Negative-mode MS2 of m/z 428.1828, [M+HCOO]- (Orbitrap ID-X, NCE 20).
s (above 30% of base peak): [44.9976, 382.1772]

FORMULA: C21H25N3O4
FRAGMENTS: 382.1772 C21H24N3O4-
SMILES: CCCC(=O)Nc1ccc2c(c1)CN(C(=O)c1ccco1)C(C(=O)N(C)C)C2
NAME: 7-BUTANAMIDO-2-(FURAN-2-CARBONYL)-N,N-DIMETHYL-1,2,3,4-TETRAHYDROISOQUINOLINE-3-CARBOXAMIDE
